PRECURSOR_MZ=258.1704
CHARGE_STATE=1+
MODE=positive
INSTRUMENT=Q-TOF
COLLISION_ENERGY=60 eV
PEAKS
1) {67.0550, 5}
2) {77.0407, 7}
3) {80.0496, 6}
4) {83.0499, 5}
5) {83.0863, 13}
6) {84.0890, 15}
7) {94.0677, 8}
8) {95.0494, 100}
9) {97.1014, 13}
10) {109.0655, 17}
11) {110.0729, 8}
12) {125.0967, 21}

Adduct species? [M+H]+
Suggest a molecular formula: C13H23NO4
Connectivity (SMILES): COCCC(NC(=O)C1C(C)(C)C1(C)C)C(=O)O
